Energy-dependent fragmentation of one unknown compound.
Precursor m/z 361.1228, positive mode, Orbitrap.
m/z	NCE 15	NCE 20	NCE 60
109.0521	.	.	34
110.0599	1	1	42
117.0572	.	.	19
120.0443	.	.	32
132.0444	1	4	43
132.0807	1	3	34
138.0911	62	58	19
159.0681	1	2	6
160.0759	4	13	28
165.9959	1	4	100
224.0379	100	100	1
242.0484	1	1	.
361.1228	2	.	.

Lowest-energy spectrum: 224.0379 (C10H10NO3S+) on top. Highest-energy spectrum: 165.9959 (C7H4NO2S+) on top.
- Which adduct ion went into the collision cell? [M+H]+
- What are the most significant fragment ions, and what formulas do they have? 224.0379 C10H10NO3S+; 165.9959 C7H4NO2S+; 138.0911 C8H12NO+; 132.0444 C8H6NO+; 120.0443 C7H6NO+; 117.0572 C8H7N+; 110.0599 C6H8NO+; 109.0521 C6H7NO+
- What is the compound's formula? C18H20N2O4S
- Class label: Anilides
- SMILES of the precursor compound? CCOc1ccccc1NC(=O)c1ccccc1NS(=O)(=O)C1CC1
